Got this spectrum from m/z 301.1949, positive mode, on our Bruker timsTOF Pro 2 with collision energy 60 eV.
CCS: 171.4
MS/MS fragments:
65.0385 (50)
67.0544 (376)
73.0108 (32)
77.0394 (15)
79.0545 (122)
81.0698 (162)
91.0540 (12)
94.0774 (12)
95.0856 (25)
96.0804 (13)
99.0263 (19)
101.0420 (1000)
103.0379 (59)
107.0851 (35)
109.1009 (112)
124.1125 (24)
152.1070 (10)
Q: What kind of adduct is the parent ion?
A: [M+H]+
Q: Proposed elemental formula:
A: C15H28N2O2S
Q: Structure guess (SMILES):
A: COCCC1(CNC(=O)NCC2CCCS2)CCCC1
